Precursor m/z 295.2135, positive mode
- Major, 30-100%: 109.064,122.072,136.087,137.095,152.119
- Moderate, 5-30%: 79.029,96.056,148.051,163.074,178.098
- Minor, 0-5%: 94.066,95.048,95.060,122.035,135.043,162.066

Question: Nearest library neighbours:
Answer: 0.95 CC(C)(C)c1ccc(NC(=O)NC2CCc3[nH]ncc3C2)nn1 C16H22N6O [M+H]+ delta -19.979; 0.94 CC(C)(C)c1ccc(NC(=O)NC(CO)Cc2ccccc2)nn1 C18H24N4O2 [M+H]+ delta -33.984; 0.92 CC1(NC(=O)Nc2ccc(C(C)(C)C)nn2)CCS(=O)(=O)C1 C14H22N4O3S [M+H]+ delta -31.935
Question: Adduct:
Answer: [M+H]+
Question: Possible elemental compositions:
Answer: C12H27FN4O3 (-1.7 ppm), C15H26N4O2 (+2.2 ppm), C14H30O6 (+6.7 ppm), C8H23FN10O (+7.4 ppm), C12H30N4O2S (-9.3 ppm); 9 CHNOPSFCl formulas within 10 ppm
Question: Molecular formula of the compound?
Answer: C15H26N4O2
Question: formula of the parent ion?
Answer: C15H27N4O2+
Question: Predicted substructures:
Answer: alcohol, urea
Question: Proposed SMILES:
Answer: CC(C)(C)c1ccc(NC(=O)NC(CO)C(C)(C)C)nn1
Question: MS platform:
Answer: Bruker timsTOF Pro 2
Question: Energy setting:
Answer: 60 eV
Question: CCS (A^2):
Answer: 179.4
